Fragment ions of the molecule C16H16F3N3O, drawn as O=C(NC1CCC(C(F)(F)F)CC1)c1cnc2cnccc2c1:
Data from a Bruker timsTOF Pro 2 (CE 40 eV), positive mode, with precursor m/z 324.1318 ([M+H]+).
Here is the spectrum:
Mass       RA
=====================
129.045    5
130.053    4
131.061    17
147.055    2
159.056    25
174.067    100
294.122    3
324.132    49
